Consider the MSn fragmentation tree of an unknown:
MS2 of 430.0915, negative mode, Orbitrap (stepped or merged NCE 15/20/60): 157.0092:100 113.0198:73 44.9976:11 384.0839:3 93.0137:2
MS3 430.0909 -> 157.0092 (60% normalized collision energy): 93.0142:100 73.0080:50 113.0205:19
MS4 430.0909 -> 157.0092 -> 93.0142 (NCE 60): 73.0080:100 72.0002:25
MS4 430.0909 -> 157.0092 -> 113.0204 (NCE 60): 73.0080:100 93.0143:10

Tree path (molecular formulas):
C19H16F4NO6- -(C9H14F3NO5)-> C10H2FO- -(C4O)-> C6H2F-
Adduct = [M+HCOO]-
Formula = C18H15F4NO4
Smiles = O=C(NCCOCCOC(=O)c1ccc(F)c(F)c1)c1ccc(F)c(F)c1
